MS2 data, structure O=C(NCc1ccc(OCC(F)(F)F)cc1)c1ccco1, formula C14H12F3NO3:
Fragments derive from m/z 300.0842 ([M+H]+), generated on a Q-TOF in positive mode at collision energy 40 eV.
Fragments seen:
m/z, интенсивность
78.046, 3
95.013, 7
106.041, 2
107.049, 12
189.053, 100
Ion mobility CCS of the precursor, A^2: 166.3
